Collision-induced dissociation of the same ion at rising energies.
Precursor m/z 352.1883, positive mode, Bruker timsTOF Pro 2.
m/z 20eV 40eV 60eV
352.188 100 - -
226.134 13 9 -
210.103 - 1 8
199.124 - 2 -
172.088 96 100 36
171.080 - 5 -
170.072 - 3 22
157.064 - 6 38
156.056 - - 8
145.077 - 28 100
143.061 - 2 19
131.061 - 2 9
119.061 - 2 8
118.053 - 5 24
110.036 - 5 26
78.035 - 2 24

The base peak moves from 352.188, C18H22N7O+, at the lowest energy to 145.077, C9H9N2+, at the highest.
adduct	[M+H]+
fragments	226.134 C14H16N3+, 172.088 C10H10N3+, 170.072 C10H8N3+, 145.077 C9H9N2+, 143.061 C9H7N2+, 118.053 C7H6N2+, 110.036 C4H4N3O+, 78.035 C5H4N+
formula	C18H21N7O
smiles	Cn1cnc(C(=O)N2Cc3cnn(-c4ccccn4)c3CC(C)(C)C2)n1
